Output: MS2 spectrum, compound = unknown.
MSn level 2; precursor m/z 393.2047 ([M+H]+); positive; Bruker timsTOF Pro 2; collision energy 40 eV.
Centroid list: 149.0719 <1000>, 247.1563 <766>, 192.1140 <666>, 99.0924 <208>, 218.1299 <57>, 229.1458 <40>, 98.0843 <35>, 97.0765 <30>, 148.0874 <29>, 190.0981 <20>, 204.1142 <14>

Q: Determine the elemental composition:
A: C21H24N6O2
Q: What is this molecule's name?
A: 3-{4-[(3-phenyl-1,2,4-oxadiazol-5-yl)methyl]piperazine-1-carbonyl}-4,5,6,7-tetrahydro-2H-indazole
Q: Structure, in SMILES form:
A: C1CCc2n[nH]c(C(=O)N3CCN(Cc4nc(-c5ccccc5)no4)CC3)c2C1
